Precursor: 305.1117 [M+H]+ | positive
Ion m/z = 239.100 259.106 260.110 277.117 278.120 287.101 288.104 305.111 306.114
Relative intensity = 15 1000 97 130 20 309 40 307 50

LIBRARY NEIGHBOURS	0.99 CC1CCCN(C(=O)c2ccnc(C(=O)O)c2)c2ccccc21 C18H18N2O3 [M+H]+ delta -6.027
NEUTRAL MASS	304.1035
CANDIDATE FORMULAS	C13H15F3N2O3 (+3.1 ppm), C15H16N2O5 (-4.9 ppm), C9H22FN2O4PS (+7.3 ppm), C11H23F2O3PS (-9.7 ppm); 47 CHNOPSFCl formulas within 10 ppm
FORMULA	C13H15F3N2O3
NAME	4-[(1,1,1-trifluoro-3-methylpentan-2-yl)carbamoyl]pyridine-2-carboxylic acid
SMILES	CCC(C)C(NC(=O)c1ccnc(C(=O)O)c1)C(F)(F)F
INSTRUMENT	Bruker timsTOF Pro 2
COLLISION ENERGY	20 eV
CCS	171.8
